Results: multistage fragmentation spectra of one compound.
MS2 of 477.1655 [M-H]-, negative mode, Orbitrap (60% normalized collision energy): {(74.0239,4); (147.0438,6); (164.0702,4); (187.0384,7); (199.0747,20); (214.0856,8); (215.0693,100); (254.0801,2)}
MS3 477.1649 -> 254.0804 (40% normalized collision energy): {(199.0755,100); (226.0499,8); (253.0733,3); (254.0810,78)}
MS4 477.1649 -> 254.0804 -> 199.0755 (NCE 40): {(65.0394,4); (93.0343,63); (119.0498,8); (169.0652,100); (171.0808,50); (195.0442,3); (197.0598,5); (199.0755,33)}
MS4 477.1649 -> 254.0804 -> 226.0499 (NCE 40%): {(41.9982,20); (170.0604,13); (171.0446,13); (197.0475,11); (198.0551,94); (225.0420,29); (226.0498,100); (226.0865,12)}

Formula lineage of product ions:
C26H25N2O7- -(C11H13NO4)-> C15H12NO3- -(C2HNO)-> C13H11O2-
C26H25N2O7- -(C11H13NO4)-> C15H12NO3- -(C2H4)-> C13H8NO3-
{"formula": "C26H26N2O7", "name": "EiM07-17378", "smiles": "N(C(=O)CNC(=O)COc1ccc2c3c(c(=O)oc2c1)CCCC3)C(Cc1ccccc1)C(=O)O"}
